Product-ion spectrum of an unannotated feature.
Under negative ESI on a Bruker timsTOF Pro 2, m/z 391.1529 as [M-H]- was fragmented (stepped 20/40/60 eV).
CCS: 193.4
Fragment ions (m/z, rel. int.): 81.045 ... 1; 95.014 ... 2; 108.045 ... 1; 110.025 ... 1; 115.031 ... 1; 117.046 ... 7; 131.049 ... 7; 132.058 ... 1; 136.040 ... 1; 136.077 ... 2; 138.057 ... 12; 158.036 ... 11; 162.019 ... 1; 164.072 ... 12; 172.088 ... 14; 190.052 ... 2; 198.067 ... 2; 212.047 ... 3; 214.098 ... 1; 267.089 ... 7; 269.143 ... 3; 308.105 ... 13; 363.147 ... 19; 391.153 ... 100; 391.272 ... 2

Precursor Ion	C20H19N6O3-
Fragments	269.143 C15H17N4O-; 164.072 C9H10NO2-; 138.057 C7H8NO2-; 131.049 C9H7O-
Formula	C20H20N6O3
Rdbe	14
Groups	amide, benzene ring, pyrrolidine, furan
Name	(2S)-N-[3-(1-cyclopropyl-1H-1,2,3,4-tetrazol-5-yl)phenyl]-1-(furan-2-carbonyl)pyrrolidine-2-carboxamide
Smiles	c1(C(=O)N2CCCC2C(=O)Nc2cccc(-c3nnnn3C3CC3)c2)ccco1
